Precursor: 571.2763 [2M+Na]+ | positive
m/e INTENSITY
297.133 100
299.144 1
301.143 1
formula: C14H18N4O2
instrument: Bruker timsTOF Pro 2
collision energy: 20 eV
ccs: 246.8
